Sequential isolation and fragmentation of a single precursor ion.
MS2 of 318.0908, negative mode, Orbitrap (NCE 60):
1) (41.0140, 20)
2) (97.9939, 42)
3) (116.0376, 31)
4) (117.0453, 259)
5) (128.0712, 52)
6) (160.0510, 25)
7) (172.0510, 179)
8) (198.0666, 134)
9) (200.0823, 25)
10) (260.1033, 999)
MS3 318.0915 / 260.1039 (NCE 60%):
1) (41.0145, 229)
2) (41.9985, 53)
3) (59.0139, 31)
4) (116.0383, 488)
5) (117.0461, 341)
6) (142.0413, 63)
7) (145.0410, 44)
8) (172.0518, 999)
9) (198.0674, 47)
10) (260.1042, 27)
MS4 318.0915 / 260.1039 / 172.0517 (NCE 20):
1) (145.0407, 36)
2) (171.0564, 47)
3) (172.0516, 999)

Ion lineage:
C15H16N3O3S-, minus C2H2S gives C13H14N3O3-
Adduct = [M-H]-
Formula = C15H17N3O3S
Smiles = O=C(NCC1COCCO1)c1cccc(Nc2nccs2)c1
